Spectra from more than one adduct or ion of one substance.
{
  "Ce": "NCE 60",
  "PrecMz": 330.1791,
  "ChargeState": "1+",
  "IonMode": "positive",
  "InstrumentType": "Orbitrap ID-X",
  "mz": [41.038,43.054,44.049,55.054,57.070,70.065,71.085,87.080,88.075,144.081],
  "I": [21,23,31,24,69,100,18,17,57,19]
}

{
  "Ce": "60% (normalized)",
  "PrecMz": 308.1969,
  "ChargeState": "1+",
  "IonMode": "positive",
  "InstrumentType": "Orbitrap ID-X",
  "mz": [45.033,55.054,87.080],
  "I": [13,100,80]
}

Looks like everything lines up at 307.1899 from 330.1791 as [M+Na]+; 307.1896 from 308.1969 as [M+H]+ neutral.
1. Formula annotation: C16H25N3O3
2. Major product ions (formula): from the [M+Na]+ precursor, 88.075 C4H10NO+, 70.065 C4H8N+, 57.070 C4H9+, 55.054 C4H7+, 44.049 C2H6N+
3. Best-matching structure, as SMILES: COCC(C)(C)C(=O)N1CCCC(c2noc(C3CC3)n2)C1
